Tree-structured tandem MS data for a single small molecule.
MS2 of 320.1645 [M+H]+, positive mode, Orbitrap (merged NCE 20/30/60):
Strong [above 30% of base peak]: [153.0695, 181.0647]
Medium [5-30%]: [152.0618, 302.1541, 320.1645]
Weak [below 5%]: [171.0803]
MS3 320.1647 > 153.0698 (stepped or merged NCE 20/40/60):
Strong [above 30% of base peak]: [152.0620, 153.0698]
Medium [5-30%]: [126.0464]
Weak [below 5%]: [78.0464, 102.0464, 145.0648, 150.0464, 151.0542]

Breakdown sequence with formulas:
C21H22NO2+ -(C9H13NO2)-> C12H9+
1. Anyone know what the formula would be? C21H21NO2
2. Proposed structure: O=C(c1ccc(-c2ccccc2)cc1)N1CC2CC3CC2C1C3O
